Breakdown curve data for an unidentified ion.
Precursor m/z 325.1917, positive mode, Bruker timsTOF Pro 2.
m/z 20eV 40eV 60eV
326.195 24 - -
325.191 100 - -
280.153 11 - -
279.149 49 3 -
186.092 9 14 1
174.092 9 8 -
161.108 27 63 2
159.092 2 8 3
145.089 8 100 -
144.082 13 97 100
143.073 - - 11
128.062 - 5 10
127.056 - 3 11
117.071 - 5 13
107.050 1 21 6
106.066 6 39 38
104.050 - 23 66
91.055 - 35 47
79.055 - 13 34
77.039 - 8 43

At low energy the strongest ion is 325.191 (C20H25N2O2+), but at high energy 144.082 (C10H10N+) outgrows it.
{"adduct": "[M+H]+", "fragments": "279.149 C18H19N2O+; 186.092 C12H12NO+; 161.108 C10H13N2+; 145.089 C10H11N+; 144.082 C10H10N+; 143.073 C10H9N+; 127.056 C10H7+; 117.071 C9H9+", "formula": "C20H24N2O2", "smiles": "CCOC(C(=O)NC1CCN(c2ccccc2)C1)c1ccccc1"}
